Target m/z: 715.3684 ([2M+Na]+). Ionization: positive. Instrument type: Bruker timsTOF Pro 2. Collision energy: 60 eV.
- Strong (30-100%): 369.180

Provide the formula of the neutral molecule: C19H26N2O4
